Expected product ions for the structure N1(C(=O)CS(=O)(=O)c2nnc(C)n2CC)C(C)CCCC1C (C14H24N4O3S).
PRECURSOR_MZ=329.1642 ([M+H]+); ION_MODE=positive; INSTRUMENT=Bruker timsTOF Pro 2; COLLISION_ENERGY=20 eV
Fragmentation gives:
| m/z | Relative [%] | annotation |
| ---: | ---: | ---: |
| 112.0878 | 5 | C5H10N3+ |
| 114.1286 | 89 | C7H16N+ |
| 216.0443 | 100 | C7H10N3O3S+ |
| 218.0410 | 6 |  |
| 329.1645 | 52 | C14H25N4O3S+ |
CCS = 174.7
